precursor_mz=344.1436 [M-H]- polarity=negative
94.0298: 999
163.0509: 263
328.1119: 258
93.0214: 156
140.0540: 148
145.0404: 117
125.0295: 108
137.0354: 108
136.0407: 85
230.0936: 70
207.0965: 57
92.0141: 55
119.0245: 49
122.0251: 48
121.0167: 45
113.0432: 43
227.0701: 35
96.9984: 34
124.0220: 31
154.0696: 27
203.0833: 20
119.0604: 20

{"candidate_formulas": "C18H23N3O2S (-0.6 ppm), C11H20FN9OS (+3.8 ppm), C16H28NO3PS (-5.4 ppm); 58 CHNOPSFCl formulas within 10 ppm", "formula": "C18H23N3O2S", "smiles": "CC(C)(C)c1csc(C2CCN(C(=O)c3cccnc3O)CC2)n1", "instrument": "Bruker timsTOF Pro 2", "collision_energy": "60 eV", "ccs": "195.8"}
